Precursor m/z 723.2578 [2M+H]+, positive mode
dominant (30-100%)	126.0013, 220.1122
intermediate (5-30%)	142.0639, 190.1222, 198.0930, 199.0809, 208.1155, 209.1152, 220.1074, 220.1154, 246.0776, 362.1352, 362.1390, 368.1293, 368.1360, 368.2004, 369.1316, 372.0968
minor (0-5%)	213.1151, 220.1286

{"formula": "C21H19N3OS", "smiles": "Cc1ncsc1C(=O)NCC(c1ccccc1)c1c[nH]c2ccccc12", "instrument": "Bruker timsTOF Pro 2", "collision_energy": "60 eV", "ccs": "271.8"}
